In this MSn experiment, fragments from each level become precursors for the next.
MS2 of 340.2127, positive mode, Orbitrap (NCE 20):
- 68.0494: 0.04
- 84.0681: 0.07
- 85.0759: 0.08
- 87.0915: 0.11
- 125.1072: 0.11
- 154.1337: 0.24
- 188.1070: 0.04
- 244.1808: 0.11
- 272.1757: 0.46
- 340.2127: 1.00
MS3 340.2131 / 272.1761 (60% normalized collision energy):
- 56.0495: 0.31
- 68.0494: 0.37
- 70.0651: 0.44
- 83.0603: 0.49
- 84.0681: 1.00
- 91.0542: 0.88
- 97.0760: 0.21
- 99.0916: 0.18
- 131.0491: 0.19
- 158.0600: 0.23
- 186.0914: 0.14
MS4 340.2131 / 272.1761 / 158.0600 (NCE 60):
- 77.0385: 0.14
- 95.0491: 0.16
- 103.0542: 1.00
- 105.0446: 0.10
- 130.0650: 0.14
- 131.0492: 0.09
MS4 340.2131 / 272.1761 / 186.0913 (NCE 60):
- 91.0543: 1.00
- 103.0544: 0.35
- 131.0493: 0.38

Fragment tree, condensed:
C19H26N5O+, minus C3H4N2 gives C16H22N3O+, minus C6H14N2 gives C10H8NO+
C19H26N5O+, minus C3H4N2 gives C16H22N3O+, minus C4H10N2 gives C12H12NO+
Adduct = [M+H]+
Formula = C19H25N5O
Smiles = O=C(C(c1ccccc1)n1cccn1)N1CCC(N2CCNCC2)C1
